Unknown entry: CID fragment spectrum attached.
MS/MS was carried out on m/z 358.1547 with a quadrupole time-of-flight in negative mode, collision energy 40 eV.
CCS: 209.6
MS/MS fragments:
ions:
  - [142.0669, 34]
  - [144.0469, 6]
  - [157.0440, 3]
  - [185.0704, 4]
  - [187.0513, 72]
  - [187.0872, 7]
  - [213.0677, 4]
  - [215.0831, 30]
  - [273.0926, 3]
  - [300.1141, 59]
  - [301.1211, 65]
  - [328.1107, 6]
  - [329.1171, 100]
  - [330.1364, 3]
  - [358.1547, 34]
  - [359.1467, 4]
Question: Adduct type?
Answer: [M-H]-
Question: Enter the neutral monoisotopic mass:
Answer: 359.1634
Question: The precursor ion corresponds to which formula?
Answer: C22H20N3O2-
Question: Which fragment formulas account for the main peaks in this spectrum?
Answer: 329.1171 C20H15N3O2-, 300.1141 C19H14N3O-, 187.0513 C10H7N2O2-
Question: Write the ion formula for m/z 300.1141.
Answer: C19H14N3O-
Question: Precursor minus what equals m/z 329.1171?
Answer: C2H5
Question: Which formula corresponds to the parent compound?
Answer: C22H21N3O2
Question: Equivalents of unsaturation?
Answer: 14
Question: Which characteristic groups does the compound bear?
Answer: amide, lactam, benzene ring, pyridine
Question: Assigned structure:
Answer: CCN1C(=O)CCc2cc(NC(=O)c3ccc4nc(C)ccc4c3)ccc21
Question: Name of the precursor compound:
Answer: N-(1-ethyl-2-oxo-1,2,3,4-tetrahydroquinolin-6-yl)-2-methylquinoline-6-carboxamide
